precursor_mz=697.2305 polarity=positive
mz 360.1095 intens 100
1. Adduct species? [2M+Na]+
2. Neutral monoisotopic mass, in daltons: 337.1193
3. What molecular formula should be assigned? C16H20ClN3O3
4. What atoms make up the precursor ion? C32H40Cl2N6NaO6+
5. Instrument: Bruker timsTOF Pro 2
6. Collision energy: 40 eV
7. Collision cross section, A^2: 257.7
